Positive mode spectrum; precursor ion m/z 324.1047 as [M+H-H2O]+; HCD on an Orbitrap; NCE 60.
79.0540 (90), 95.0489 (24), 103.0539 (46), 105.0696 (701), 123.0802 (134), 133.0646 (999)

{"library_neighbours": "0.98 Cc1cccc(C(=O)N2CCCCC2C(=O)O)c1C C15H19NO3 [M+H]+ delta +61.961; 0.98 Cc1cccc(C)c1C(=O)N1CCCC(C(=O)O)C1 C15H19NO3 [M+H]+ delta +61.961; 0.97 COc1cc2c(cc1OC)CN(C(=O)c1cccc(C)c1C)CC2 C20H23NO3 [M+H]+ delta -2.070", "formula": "C19H19NO3S", "precursor_ion": "C19H18NO2S+", "smiles": "Cc1ccc(C(=O)NCC(O)c2cc(-c3ccco3)cs2)c(C)c1"}
